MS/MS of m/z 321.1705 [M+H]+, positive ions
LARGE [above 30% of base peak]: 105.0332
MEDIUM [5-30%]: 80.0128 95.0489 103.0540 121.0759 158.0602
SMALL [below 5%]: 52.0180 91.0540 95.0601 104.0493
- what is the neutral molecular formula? C19H20N4O
- Which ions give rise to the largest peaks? 158.0602 C10H8NO+, 121.0759 C7H9N2+, 104.0493 C7H6N+, 80.0128 C4H2NO+
- Translate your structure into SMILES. c1ccc(-c2oncc2CN2CCN(c3ccccn3)CC2)cc1
- Best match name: 1-[(5-PHENYL-1,2-OXAZOL-4-YL)METHYL]-4-(PYRIDIN-2-YL)PIPERAZINE
- MS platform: Orbitrap ID-X
- Energy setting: NCE 60%
